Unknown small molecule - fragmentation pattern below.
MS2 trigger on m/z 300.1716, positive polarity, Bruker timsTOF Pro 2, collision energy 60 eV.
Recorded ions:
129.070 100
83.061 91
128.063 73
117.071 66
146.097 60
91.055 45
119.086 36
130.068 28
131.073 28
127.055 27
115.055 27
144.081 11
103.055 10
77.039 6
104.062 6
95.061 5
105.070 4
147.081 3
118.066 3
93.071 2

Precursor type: [M+H]+
Neutral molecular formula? C17H21N3O2
Molecular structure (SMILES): Cc1cnn(CCC(=O)N2CCc3ccccc3C2CO)c1
